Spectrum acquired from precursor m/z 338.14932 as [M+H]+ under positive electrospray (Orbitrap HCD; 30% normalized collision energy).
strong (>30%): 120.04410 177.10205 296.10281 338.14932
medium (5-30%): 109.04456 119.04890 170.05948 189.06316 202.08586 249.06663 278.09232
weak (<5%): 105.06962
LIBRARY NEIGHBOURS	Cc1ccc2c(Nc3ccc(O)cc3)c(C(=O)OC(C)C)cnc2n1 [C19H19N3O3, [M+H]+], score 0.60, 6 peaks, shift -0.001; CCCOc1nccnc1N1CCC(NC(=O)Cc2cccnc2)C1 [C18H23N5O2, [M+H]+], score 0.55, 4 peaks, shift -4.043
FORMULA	C19H19N3O3
FRAGMENTS	202.08586 C12H12NO2+; 177.10205 C10H13N2O+; 170.05948 C11H8NO+; 120.04410 C7H6NO+; 119.04890 C8H7O+
SMILES	Cc1ccc(C(=O)NCCCNc2cc(=O)oc3ccccc23)cn1
